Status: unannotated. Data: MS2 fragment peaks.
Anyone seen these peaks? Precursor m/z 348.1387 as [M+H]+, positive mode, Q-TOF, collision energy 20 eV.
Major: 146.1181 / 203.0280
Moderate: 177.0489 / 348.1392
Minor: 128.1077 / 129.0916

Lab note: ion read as [M+H]+, so M = 348.1387 - 1.0073 = 347.1314 Da.
Elemental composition C17H21N3O3S (+3.1 ppm, RDBE 9), picked from 72 formulas within 10 ppm.
Interpretation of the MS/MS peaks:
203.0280 C10H7N2OS+, loss of C7H15NO2
177.0489 C9H9N2S+, loss of C8H13NO3
146.1181 C7H16NO2+, loss of C10H6N2OS
129.0916 C7H13O2+, loss of C10H9N3OS
Identity: 1-{[4-(hydroxymethyl)oxan-4-yl]methyl}-3-(4-phenyl-1,3-thiazol-2-yl)urea, C17H21N3O3S, structure O=C(NCC1(CO)CCOCC1)Nc1nc(-c2ccccc2)cs1.
